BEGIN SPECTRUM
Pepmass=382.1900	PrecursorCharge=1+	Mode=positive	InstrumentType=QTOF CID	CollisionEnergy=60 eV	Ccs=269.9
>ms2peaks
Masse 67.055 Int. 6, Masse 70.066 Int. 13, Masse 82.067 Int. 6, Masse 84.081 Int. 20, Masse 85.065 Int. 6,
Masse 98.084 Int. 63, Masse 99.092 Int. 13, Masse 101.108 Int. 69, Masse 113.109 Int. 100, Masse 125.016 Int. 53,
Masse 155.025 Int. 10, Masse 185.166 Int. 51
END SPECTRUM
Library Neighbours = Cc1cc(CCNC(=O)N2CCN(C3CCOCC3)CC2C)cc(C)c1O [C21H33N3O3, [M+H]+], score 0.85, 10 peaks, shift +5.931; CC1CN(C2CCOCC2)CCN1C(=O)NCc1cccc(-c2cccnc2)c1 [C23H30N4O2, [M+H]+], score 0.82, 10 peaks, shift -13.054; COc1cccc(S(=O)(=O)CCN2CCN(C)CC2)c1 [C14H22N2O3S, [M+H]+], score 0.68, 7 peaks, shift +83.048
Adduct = [M+H]+
Candidate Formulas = C19H28ClN3O3 (+2.1 ppm), C17H32FNO3S2 (+5.1 ppm), C12H25ClFN9O2 (+6.2 ppm), C14H26ClF2N7O (-7.4 ppm); 63 CHNOPSFCl formulas within 10 ppm
Formula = C19H28ClN3O3
Groups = methoxy; tertiary amine; urea; benzene ring; piperazine; aryl chloride
Name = (2S)-N-[(5-chloro-2-methoxyphenyl)methyl]-2-methyl-4-(oxan-4-yl)piperazine-1-carboxamide
Smiles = COc1ccc(Cl)cc1CNC(=O)N1CCN(C2CCOCC2)CC1C
